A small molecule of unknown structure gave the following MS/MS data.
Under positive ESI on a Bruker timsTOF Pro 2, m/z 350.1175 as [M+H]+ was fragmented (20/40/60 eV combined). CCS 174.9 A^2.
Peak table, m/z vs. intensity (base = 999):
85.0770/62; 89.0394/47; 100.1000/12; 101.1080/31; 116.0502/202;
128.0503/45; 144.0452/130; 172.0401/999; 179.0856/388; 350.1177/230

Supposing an [M+H]+ ion, M works out to 350.1175 - 1.0073 = 349.1102 Da.
Of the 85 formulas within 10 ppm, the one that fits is C16H19N3O4S (+1.7 ppm, RDBE 9).
Top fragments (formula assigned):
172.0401 C10H6NO2+, loss of C6H14N2O2S
144.0452 C9H6NO+, loss of C7H14N2O3S
128.0503 C9H6N+, loss of C7H14N2O4S
116.0502 C8H6N+, loss of C8H14N2O4S
101.1080 C5H13N2+, loss of C11H7NO4S
Conclusion: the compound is CC1CN(C(=O)c2c[nH]c3ccccc3c2=O)CCN1S(C)(=O)=O, formula C16H19N3O4S.
